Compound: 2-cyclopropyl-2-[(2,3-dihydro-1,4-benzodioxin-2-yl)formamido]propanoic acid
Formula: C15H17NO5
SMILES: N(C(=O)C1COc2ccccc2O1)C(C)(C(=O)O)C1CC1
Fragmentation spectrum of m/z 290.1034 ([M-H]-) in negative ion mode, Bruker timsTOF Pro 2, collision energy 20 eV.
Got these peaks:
> 30 %: [109.029 128.071 290.103]
5–30 %: [108.022 135.045 163.040 176.108]
≤ 5 %: [121.030]
Collision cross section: 170.3
